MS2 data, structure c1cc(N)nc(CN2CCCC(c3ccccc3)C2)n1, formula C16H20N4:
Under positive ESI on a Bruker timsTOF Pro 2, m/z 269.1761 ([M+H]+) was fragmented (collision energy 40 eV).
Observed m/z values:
267.161[18],174.128[100] (C12H16N+),137.083[25] (C6H9N4+),131.086[24] (C10H11+),117.070[20] (C9H9+),109.064[31] (C5H7N3+),96.056[35] (C4H6N3+),91.055[63] (C7H7+)
